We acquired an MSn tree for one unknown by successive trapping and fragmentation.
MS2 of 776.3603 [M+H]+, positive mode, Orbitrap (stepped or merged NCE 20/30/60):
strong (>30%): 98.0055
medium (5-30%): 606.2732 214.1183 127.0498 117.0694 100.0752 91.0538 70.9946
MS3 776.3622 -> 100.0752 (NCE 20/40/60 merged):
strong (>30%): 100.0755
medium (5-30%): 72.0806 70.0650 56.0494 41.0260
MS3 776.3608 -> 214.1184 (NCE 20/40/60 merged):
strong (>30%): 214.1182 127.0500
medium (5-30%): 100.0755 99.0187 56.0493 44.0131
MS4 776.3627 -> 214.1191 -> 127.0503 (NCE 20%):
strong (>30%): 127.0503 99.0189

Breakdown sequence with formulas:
C40H54N7O5S2+ -(C35H44N6O4S2)-> C5H10NO+
C40H54N7O5S2+ -(C31H38N4O2S2)-> C9H16N3O3+
- What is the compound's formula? C40H53N7O5S2
- Which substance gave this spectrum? Cobicistat
- Structure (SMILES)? CC(C)c1nc(CN(C)C(=O)NC(CCN2CCOCC2)C(=O)NC(CCC(Cc2ccccc2)NC(=O)OCc2cncs2)Cc2ccccc2)cs1
